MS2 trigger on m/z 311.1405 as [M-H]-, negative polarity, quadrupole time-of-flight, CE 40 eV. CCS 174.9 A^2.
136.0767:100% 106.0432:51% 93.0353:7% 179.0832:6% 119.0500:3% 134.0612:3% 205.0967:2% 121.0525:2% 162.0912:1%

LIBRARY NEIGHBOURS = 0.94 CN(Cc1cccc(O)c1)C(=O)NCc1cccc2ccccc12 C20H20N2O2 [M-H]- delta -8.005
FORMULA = C18H20N2O3
GROUPS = phenol, urea, benzene ring
SMILES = CN(Cc1cccc(O)c1)C(=O)NCC1Cc2ccccc2O1
